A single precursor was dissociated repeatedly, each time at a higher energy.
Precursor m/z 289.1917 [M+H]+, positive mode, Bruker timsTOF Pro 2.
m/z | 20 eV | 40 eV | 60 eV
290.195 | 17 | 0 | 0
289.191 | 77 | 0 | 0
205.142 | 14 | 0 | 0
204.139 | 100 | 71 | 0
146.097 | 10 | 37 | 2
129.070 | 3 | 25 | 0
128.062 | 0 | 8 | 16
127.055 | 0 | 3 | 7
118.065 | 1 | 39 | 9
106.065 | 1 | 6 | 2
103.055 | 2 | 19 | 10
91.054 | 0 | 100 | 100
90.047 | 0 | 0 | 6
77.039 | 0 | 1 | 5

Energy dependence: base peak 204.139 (C13H18NO+) at low CE -> 91.054 (C7H7+) at high CE.
- Label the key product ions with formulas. 204.139 C13H18NO+; 146.097 C10H12N+; 118.065 C8H8N+; 103.055 C8H7+; 91.054 C7H7+
- Write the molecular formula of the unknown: C17H24N2O2
- Structure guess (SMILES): CC(C)C1(O)CN(C(C(=O)NC2CC2)c2ccccc2)C1
